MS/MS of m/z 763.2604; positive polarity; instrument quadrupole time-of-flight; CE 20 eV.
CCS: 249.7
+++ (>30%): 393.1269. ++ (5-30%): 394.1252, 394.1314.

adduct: [2M+Na]+
neutral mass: 370.1363
formula: C17H23FN2O4S
